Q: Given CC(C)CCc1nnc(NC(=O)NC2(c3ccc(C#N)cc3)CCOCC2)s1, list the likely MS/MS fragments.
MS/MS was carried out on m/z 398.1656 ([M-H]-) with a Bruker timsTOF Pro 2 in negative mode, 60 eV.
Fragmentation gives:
weak, <5%:
101.0431 / 102.0362 [C7H4N-] / 128.0533
medium, 5-30%:
109.0782 [C6H9N2-]
strong, >30%:
72.9871 / 170.0758 [C7H12N3S-]
